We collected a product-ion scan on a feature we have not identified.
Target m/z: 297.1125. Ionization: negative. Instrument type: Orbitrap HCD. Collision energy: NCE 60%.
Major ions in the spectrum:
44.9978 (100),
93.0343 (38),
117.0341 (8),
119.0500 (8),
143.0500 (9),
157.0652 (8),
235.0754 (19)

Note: [M+HCOO]- assumed; M = 297.1125 - 44.9982 = 252.1143 Da.
Only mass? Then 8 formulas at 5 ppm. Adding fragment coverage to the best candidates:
C12H17ClN4 +0.5 ppm, 100%
C7H14F2N6O2 -1.3 ppm, 87%
C17H16O2 -2.9 ppm, 100%
C10H13FN6O +3.2 ppm, 100%
C8H18FN4O2P -3.3 ppm, 92%
Tied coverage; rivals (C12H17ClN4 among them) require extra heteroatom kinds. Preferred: C17H16O2, -2.9 ppm, RDBE 10.
Here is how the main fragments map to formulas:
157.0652 C11H9O-, loss of C7H8O3
119.0500 C8H7O-, loss of C10H10O3
117.0341 C8H5O-, loss of C10H12O3
93.0343 C6H5O-, loss of C12H12O3
Portions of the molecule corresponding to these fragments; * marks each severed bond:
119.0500 *C=Cc1ccc(O)cc1
117.0341 *C=Cc1ccc(O)cc1
Hit: (-)-nyasol, C17H16O2, C=CC(C=Cc1ccc(O)cc1)c1ccc(O)cc1
Stereochemistry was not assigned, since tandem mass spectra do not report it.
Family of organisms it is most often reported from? Asparagaceae
